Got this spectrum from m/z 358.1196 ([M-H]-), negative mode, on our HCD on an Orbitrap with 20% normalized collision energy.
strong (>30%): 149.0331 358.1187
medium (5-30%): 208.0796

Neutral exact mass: 359.1279. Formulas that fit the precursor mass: C12H19FN7O3P (-0.6 ppm), C15H22ClF4NO2 (-1.8 ppm), C16H20F3N3OS (-2.9 ppm); 43 CHNOPSFCl formulas within 5 ppm. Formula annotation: C16H20F3N3OS. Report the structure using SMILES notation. CC(C)CC(C)c1sccc1NC(=O)c1cn(C)nc1C(F)(F)F. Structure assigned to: Penthiopyrad.
